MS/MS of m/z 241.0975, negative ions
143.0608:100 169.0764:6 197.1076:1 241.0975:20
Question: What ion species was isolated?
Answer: [M-H]-
Question: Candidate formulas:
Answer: C6H18N4O4S (-0.4 ppm), C9H14F4N2O (+2.3 ppm), C14H14N2O2 (-3.1 ppm), C7H11FN8O (+3.3 ppm); 7 CHNOPSFCl formulas within 5 ppm
Question: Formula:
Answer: C14H14N2O2
Question: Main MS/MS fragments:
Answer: 169.0764 C11H9N2-, 143.0608 C9H7N2-
Question: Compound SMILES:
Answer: O=C(O)C1CCC1n1cc(-c2ccccc2)cn1
Question: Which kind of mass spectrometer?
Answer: Orbitrap ID-X
Question: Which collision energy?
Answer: 20% (normalized)
